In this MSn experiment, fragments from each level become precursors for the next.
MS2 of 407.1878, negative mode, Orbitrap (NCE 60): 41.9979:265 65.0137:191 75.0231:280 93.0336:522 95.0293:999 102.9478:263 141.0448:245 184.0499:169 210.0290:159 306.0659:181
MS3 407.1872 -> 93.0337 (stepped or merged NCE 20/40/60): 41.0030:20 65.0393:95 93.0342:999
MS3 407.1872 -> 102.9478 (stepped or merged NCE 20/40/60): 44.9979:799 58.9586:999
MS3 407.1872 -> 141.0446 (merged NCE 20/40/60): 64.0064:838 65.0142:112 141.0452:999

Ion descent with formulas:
C23H24FN4O2- -(C17H19FN4O)-> C6H5O-
What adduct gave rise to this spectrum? [M-H]-
Predicted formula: C23H25FN4O2
Molecular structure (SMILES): CCCN(CCC)C(=O)c1cnn(-c2ccccc2)c1NC(=O)c1cccc(F)c1
